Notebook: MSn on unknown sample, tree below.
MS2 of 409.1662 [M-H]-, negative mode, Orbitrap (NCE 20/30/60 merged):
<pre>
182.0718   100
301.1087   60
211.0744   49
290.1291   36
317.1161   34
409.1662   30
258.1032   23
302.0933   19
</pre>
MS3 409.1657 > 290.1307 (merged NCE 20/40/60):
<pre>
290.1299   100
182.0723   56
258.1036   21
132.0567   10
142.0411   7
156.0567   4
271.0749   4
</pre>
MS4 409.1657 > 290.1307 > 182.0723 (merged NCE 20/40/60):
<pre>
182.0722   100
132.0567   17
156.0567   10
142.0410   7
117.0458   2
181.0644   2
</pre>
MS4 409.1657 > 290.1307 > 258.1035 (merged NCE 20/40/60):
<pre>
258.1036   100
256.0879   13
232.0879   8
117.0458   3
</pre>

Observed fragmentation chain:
C25H21N4O2- -(C7H5NO)-> C18H16N3O- -(C7H8O)-> C11H8N3-
C25H21N4O2- -(C7H5NO)-> C18H16N3O- -(CH4O)-> C17H12N3-
- Proposed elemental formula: C25H22N4O2
- Connectivity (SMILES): COc1ccccc1C1C(C(=O)Nc2ccccc2)=C(C)Nc2nc3ccccc3n21
